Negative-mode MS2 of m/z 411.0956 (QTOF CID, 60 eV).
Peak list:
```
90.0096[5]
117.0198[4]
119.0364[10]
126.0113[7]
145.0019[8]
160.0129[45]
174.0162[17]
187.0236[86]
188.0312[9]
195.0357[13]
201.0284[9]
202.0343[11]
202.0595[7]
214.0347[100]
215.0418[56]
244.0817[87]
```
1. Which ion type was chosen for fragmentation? [M-H]-
2. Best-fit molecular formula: C17H16ClF3N6O
3. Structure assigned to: N-(4-chlorophenyl)-2-{propyl[5-(trifluoromethyl)-[1,2,4]triazolo[1,5-a]pyrimidin-7-yl]amino}acetamide
4. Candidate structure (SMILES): CCCN(CC(=O)Nc1ccc(Cl)cc1)c1cc(C(F)(F)F)nc2ncnn12
